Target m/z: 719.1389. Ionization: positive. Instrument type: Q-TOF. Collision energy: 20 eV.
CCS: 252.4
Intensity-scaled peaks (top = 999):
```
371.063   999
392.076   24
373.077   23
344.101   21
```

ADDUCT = [2M+Na]+
FORMULA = C14H15F3N2O3S
PRECURSOR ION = C28H30F6N4NaO6S2+
